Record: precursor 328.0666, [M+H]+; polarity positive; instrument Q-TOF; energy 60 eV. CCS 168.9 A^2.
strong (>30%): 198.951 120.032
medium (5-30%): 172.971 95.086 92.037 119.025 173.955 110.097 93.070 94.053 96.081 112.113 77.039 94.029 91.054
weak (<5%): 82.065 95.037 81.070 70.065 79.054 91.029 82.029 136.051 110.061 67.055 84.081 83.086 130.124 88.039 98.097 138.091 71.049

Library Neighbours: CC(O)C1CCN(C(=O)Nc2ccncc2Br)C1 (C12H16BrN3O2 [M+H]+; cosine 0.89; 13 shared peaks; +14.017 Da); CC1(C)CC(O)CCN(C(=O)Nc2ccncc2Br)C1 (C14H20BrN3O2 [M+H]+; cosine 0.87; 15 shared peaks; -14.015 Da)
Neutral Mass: 327.0582
Formula: C13H18BrN3O2
Smiles: O=C(Nc1ccncc1Br)N1CCCC(CO)CC1
